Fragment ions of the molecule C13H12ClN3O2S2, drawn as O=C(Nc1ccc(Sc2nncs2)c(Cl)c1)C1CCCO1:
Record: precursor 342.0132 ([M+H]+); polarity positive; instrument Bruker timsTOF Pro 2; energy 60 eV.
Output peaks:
[71.0496, 99.1] <C4H7O+>
[87.0010, 7.8] <C2H3N2S+>
[112.9911, 13.3]
[114.0118, 11.5]
[123.0145, 54.6] <C6H5NS+>
[127.0187, 73.0]
[139.0071, 12.9]
[152.0268, 10.3] <C8H7ClN+>
[157.9835, 100.0]
[180.9892, 18.9]
